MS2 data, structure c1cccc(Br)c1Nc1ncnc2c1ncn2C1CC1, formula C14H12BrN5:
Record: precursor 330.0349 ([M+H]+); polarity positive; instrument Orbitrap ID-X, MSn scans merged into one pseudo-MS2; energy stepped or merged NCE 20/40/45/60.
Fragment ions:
+++ >30%: 250.1086 [C14H12N5+] 330.0347 [C14H13BrN5+]
++ 5-30%: 156.0554 209.0695 [C11H7N5+] 210.0774 [C11H8N5+] 222.0774 [C12H8N5+]
+ <5%: 65.0385 92.0493 [C6H6N+] 103.0415 131.0602 182.0586 183.0664 223.0978 251.1163 [C14H13N5+]
